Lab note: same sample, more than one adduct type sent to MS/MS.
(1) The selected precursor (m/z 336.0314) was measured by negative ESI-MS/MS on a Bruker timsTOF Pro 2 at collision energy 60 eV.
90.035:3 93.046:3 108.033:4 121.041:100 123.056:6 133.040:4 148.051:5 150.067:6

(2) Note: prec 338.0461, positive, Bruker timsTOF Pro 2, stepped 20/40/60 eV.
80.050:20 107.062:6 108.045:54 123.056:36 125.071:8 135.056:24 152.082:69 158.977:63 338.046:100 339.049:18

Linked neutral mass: 337.0387 from 336.0314 as [M-H]-; 337.0388 from 338.0461 as [M+H]+
Formula	C15H13Cl2N3O2
Fragments	from the [M+H]+ precursor, 158.977 C7H5Cl2+; 152.082 C7H10N3O+; 135.056 C7H7N2O+; 123.056 C6H7N2O+; 108.045 C6H6NO+
Smiles	O=C(Cc1cccc(Cl)c1Cl)N1CCc2nc[nH]c(=O)c2C1
